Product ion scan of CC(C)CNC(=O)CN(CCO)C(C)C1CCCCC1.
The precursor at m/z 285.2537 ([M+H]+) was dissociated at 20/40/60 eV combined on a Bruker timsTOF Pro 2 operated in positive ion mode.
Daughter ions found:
m/z | Relative intensity | Annotation
---: | ---: | ---:
69.070 | 7 | C5H9+
74.061 | 34 | C3H8NO+
74.097 | 5 | C4H12N+
111.117 | 4 | C8H15+
175.145 | 100 | C8H19N2O2+
184.170 | 7 | C11H22NO+
285.254 | 58 | C16H33N2O2+
